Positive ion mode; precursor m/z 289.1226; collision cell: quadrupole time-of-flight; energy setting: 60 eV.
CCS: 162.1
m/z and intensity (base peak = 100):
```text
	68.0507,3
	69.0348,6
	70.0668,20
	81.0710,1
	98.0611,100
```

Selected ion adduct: [M+H]+. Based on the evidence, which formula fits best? C12H20N2O4S. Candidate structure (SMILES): O=C(CN1CCCC1=O)NCC1CCCCS1(=O)=O.
